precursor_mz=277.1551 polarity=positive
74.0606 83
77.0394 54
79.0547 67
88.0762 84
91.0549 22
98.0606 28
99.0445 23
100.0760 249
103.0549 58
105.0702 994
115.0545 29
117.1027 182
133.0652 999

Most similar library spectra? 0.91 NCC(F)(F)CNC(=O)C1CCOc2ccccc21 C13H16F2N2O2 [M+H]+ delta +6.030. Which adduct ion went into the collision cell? [M+H]+. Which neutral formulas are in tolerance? C15H20N2O3 (+1.6 ppm), C12H21FN2O4 (-2.6 ppm), C14H25ClO3 (-5.1 ppm), C9H21N6O2P (+5.3 ppm), C13H17FN6 (-7.4 ppm); 13 CHNOPSFCl formulas within 10 ppm. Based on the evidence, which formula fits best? C15H20N2O3. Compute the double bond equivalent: 7. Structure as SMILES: NCC1CN(C(=O)C2COc3ccccc3C2)CCO1. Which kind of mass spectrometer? Bruker timsTOF Pro 2. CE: 40 eV. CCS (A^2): 158.0.
